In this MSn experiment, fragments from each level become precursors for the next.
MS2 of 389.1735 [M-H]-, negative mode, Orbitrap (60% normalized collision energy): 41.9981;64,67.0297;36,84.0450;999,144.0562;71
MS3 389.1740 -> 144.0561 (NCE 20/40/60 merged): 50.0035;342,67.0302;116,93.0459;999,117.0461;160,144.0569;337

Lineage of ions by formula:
C21H21N6O2- -(C13H15N3O2)-> C8H6N3-
Top-ranked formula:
C21H22N6O2
What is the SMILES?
O=C(NCc1ccc(-n2ccnc2)nc1)Nc1ccc(CN2CCCC2=O)cc1
